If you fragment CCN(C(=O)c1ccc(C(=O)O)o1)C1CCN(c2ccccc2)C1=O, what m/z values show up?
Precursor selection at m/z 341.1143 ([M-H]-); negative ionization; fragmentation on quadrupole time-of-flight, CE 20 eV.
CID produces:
{297.125, 999} (C17H17N2O3-); {204.066, 279} (C11H10NO3-); {268.085, 164} (C15H12N2O3-); {192.066, 94} (C10H10NO3-); {163.027, 90} (C8H5NO3-); {279.114, 70} (C17H15N2O2-); {138.056, 49} (C7H8NO2-); {253.134, 48} (C16H17N2O-); {226.051, 38}; {191.058, 36} (C10H9NO3-); {341.113, 35} (C18H17N2O5-); {269.129, 35} (C16H17N2O2-)
Collision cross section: 192.7
